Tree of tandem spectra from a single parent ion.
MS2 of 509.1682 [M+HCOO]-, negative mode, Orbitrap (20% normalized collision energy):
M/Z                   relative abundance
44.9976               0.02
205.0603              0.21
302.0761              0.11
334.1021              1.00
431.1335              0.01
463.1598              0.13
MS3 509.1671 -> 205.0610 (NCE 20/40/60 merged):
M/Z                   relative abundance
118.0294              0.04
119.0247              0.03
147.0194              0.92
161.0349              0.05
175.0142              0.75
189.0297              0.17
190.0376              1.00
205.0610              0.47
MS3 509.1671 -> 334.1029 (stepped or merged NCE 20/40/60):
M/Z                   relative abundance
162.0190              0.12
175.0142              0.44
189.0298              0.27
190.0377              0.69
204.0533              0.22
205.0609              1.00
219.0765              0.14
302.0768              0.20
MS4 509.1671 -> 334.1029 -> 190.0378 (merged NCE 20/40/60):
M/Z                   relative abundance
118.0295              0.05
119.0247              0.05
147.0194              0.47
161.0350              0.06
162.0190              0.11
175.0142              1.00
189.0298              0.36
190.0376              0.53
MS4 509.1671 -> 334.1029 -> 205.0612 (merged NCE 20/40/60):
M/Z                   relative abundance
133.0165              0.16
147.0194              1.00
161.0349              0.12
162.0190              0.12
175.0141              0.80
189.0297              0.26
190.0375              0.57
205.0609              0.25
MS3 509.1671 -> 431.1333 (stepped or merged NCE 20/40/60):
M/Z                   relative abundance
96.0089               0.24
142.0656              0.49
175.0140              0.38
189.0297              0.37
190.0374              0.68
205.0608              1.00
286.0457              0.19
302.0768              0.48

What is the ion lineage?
C25H25N4O8- -(C15H16N2O5)-> C10H9N2O3-
C25H25N4O8- -(C10H9NO2)-> C15H16N3O6- -(C6H10NO3)-> C9H6N2O3-
C25H25N4O8- -(C10H9NO2)-> C15H16N3O6- -(C5H7NO3)-> C10H9N2O3-
FORMULA	C24H24N4O6
CLASS	Organic acids and derivatives / Carboxylic acids and derivatives
SMILES	COC(=O)C(Cc1c[nH]c2ccccc12)NC(=O)Cn1cnc2cc(OC)c(OC)cc2c1=O
